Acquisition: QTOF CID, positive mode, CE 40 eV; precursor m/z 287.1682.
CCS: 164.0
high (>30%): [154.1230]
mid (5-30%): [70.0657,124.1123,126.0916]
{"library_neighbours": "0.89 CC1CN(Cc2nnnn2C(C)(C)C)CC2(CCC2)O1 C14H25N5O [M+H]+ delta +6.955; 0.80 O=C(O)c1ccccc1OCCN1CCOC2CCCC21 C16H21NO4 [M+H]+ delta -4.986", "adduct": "[M+H]+", "neutral_mass": "286.1605", "candidate_formulas": "C15H24ClFN2 (-1.0 ppm), C13H20F2N4O (+1.4 ppm), C12H25ClF2N2O (-5.0 ppm), C7H23ClN8O2 (-8.1 ppm); 11 CHNOPSFCl formulas within 10 ppm", "formula": "C13H20F2N4O", "fragments": "154.1230 C9H16NO+; 126.0916 C7H12NO+; 124.1123 C8H14N+", "rdbe": "5", "smiles": "CC1CN(Cc2ncnn2CC(F)F)CC2(CCC2)O1"}
